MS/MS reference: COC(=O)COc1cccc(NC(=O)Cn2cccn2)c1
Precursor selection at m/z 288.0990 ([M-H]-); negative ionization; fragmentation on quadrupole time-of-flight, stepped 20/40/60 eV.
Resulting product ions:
   peak_mz        int
---------------------
   134.025        100
   146.024          3
   148.040          5
   174.020          3
   215.070         33
   230.094          3
   256.074          4
   288.099         71
